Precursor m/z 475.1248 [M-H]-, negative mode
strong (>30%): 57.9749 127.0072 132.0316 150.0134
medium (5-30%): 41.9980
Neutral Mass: 476.1318
Candidate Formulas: C24H29Cl2F3S (+0.3 ppm), C25H21FN4O3S (+0.5 ppm), C26H25N2O3PS (-0.6 ppm), C36H16N2 (+1.5 ppm), C19H23ClF6N2O3 (+4.1 ppm); 200 CHNOPSFCl formulas within 5 ppm
Formula: C25H21FN4O3S
Rdbe: 17
Smiles: COc1ccccc1-n1c(CNC(=O)c2ccccc2F)nnc1SCC(=O)c1ccccc1
Instrument: Orbitrap ID-X
Collision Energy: 60% (normalized)
